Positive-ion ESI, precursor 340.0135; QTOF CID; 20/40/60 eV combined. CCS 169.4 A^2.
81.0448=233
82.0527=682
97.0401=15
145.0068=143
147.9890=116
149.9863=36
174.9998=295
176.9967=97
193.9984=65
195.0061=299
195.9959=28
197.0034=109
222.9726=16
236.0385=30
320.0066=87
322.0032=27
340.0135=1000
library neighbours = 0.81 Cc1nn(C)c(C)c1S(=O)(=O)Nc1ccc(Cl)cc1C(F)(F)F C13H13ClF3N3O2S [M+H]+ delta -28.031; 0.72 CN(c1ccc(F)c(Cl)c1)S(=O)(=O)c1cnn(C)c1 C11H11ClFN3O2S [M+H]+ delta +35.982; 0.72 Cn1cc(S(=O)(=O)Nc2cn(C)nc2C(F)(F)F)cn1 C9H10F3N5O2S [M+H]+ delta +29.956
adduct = [M+H]+
formula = C11H9ClF3N3O2S
rdbe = 7
smiles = Cn1cc(S(=O)(=O)Nc2ccc(Cl)cc2C(F)(F)F)cn1
name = N-[4-chloro-2-(trifluoromethyl)phenyl]-1-methyl-1H-pyrazole-4-sulfonamide
